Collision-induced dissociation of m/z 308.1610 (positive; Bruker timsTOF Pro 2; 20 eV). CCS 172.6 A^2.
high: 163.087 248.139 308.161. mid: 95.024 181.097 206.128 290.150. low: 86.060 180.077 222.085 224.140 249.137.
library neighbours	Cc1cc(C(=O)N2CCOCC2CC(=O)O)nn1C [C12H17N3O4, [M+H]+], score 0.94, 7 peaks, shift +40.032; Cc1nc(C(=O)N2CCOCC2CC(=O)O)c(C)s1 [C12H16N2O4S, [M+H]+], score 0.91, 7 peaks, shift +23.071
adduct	[M+H]+
neutral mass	307.1532
formula	C15H21N3O4
precursor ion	C15H22N3O4+
neutral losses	H2O (water) to 290.150; C2H4O2 (acetic acid) to 248.139
smiles	O=C(O)CC1COCCN1C(=O)c1ccn(C2CCCC2)n1
